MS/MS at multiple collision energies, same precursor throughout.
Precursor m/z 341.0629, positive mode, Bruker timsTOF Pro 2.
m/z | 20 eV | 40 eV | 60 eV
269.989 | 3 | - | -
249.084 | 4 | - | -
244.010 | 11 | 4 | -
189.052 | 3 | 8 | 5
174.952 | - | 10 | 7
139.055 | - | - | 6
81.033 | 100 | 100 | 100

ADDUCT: [M+H]+
FRAGMENTS: 244.010 C9H10NO3S2+, 174.952 C5H3O3S2+, 81.033 C5H5O+
FORMULA: C14H16N2O4S2
SMILES: c1ccc(CNC(=O)c2sccc2S(=O)(=O)N2CCCC2)o1
